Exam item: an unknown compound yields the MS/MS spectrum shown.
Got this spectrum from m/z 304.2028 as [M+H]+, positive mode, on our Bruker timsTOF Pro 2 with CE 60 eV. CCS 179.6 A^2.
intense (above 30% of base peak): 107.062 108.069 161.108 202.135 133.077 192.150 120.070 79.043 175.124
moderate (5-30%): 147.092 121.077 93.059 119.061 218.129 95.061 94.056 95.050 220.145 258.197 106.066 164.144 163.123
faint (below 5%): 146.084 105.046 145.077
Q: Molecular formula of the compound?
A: C17H25N3O2
Q: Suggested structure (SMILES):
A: O=C(NCC1CCN(c2ccncc2)CC1)C1(O)CCCC1
